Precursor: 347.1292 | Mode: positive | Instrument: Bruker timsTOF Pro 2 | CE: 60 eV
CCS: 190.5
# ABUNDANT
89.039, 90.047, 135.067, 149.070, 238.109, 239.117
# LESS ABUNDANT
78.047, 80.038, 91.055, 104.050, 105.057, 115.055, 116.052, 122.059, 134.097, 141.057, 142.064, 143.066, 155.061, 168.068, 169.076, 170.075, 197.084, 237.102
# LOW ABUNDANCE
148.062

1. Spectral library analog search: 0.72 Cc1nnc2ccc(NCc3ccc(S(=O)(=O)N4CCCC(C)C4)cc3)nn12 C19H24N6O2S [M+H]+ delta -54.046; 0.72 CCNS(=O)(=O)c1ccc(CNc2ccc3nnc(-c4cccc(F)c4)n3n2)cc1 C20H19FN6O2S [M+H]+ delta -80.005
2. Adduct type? [M+H]+
3. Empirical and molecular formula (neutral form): C15H18N6O2S
4. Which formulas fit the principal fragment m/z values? 238.109 C13H12N5+, 135.067 C6H7N4+, 105.057 C7H7N+, 104.050 C7H6N+, 91.055 C7H7+, 90.047 C7H6+, 89.039 C7H5+, 78.047 C6H6+
5. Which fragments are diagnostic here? 91.055 = benzyl/tropylium
6. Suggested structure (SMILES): Cc1nc2ccc(NCc3ccc(S(=O)(=O)N(C)C)cc3)nn2n1
7. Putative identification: N,N-dimethyl-4-[({2-methyl-[1,2,4]triazolo[1,5-b]pyridazin-6-yl}amino)methyl]benzene-1-sulfonamide
